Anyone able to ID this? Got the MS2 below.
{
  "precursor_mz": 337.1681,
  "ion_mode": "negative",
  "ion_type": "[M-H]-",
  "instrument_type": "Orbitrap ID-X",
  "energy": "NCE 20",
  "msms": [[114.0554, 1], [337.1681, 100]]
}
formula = C16H23FN4O3
smiles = c1(C(C)C)nc(N2CCN(C(=O)C3CCOC3)CC2)[nH]c(=O)c1F
